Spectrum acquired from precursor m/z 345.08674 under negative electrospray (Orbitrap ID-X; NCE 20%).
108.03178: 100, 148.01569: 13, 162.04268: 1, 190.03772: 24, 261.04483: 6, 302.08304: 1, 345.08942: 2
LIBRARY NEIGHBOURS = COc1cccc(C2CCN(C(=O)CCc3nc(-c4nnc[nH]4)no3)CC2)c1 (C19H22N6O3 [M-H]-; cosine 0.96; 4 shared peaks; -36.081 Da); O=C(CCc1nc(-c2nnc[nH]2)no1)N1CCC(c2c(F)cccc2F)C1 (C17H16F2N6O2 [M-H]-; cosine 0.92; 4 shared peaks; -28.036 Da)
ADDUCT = [M-H]-
NEUTRAL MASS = 346.0945
FORMULA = C15H15ClN6O2
PRECURSOR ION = C15H14ClN6O2-
SMILES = CN(Cc1ccc(Cl)cc1)C(=O)CCc1nc(-c2ncn[nH]2)no1
